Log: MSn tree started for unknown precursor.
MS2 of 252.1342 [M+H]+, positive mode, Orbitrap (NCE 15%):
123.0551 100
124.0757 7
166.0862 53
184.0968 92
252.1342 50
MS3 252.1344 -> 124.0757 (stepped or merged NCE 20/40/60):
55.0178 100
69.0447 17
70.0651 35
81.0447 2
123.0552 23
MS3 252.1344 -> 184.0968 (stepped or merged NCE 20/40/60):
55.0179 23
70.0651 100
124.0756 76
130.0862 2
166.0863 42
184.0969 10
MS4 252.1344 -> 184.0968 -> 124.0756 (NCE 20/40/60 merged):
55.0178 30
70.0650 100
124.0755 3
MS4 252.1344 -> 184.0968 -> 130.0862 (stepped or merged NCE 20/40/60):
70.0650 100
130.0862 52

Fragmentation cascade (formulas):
C12H18N3O3+ -(C5H8N2O2)-> C7H10NO+
C12H18N3O3+ -(C3H4N2)-> C9H14NO3+ -(C2H4O2)-> C7H10NO+
C12H18N3O3+ -(C3H4N2)-> C9H14NO3+ -(C3H2O)-> C6H12NO2+
Chemical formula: C12H17N3O3. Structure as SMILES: O=C(O)CC1CCCN1C(=O)CCn1cccn1.
